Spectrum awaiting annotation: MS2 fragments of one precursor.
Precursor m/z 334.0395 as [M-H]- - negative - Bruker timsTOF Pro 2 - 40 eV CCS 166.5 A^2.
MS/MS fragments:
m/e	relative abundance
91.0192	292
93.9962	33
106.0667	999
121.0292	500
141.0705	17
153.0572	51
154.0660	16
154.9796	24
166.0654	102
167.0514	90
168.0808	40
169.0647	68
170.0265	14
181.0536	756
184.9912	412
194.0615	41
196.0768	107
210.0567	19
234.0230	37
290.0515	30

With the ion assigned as [M-H]-, the free molecule has mass 334.0395 + 1.0073 = 335.0468.
92 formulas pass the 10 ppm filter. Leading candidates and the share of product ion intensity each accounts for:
C14H11FN3O4P -1.0 ppm, 100%
C15H13NO6S +1.2 ppm, 100%
C8H10F5N5O2S -2.3 ppm, 100%
Equal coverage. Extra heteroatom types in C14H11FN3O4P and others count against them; C15H13NO6S stands (+1.2 ppm, RDBE 10).
Here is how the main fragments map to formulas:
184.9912 C7H5O4S-, loss of C8H7NO2
121.0292 C7H5O2-, loss of C8H7NO4S
106.0667 C7H8N-, loss of C8H4O6S
93.9962 CH4NO2S-, loss of C14H8O4
91.0192 C6H3O-, loss of C9H9NO5S
The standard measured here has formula C15H13NO6S and structure CN(c1ccccc1C(=O)O)S(=O)(=O)c1ccc2c(c1)OCO2.
